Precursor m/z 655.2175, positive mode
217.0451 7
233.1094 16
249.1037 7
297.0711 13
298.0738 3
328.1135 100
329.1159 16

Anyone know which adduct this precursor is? [2M+H]+
Monoisotopic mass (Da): 327.1053
Composition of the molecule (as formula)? C14H18FN3O3S
Connectivity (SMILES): C1NC(=O)CC12CCN(c1ccc(S(=O)(=O)NC)cc1F)C2
What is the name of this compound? 3-fluoro-N-methyl-4-{8-oxo-2,7-diazaspiro[4.4]nonan-2-yl}benzene-1-sulfonamide
Which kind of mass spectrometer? Bruker timsTOF Pro 2
Collision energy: 20/40/60 eV combined
Collision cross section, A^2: 225.3
